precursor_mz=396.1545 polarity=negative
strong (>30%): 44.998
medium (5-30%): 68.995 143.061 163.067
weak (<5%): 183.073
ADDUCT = [M+HCOO]-
CANDIDATE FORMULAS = C9H23F2N5O7 (-0.7 ppm), C18H20F3N3O (+1.3 ppm), C15H22ClN7O (-3.2 ppm), C10H19F2N9O3 (-4.5 ppm); 26 CHNOPSFCl formulas within 5 ppm
FORMULA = C18H20F3N3O
PRECURSOR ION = C19H21F3N3O3-
GROUPS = amide, benzene ring, pyrazole, trifluoromethyl
SMILES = O=C(Cn1nc(C(F)(F)F)c2c1CCCC2)NCCc1ccccc1
INSTRUMENT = Orbitrap ID-X
COLLISION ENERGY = NCE 60%
